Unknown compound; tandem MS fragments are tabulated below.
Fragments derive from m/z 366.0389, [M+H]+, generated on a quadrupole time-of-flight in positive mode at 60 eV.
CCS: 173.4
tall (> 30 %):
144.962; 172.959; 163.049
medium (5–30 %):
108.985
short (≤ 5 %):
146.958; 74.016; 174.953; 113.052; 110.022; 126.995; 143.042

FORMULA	C14H12Cl2F3N3O
SMILES	CN(Cc1nccn1CC(F)(F)F)C(=O)c1cccc(Cl)c1Cl
NAME	2,3-dichloro-N-methyl-N-{[1-(2,2,2-trifluoroethyl)-1H-imidazol-2-yl]methyl}benzamide
